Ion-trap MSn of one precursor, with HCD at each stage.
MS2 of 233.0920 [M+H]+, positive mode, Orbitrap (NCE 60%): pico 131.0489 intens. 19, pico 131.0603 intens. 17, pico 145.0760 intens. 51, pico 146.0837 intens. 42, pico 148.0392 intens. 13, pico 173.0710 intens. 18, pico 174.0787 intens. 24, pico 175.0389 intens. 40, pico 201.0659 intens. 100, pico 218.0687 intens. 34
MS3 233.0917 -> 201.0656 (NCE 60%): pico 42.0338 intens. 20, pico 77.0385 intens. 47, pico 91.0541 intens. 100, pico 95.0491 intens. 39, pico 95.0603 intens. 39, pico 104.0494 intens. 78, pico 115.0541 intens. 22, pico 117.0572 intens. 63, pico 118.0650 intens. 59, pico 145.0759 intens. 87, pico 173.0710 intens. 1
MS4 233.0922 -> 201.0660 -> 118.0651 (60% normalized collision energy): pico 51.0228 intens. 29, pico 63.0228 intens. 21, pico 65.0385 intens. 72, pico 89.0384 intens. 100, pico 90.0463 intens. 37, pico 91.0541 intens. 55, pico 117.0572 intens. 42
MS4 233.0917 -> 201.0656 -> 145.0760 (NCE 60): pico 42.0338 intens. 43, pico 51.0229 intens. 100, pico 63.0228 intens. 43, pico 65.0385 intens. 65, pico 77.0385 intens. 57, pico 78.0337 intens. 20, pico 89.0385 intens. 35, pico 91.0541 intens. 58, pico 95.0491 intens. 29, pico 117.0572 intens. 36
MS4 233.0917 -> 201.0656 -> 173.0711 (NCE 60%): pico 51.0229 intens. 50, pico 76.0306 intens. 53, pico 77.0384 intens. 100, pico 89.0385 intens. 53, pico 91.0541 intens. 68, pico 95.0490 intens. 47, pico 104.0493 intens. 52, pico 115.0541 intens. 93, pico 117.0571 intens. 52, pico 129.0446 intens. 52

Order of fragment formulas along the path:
C12H13N2O3+ -(CH4O)-> C11H9N2O2+ -(C2O2)-> C9H9N2+
C12H13N2O3+ -(CH4O)-> C11H9N2O2+ -(CO)-> C10H9N2O+
{"formula": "C12H12N2O3", "smiles": "COc1ccc(C(=O)O)cc1-c1ccn(C)n1"}
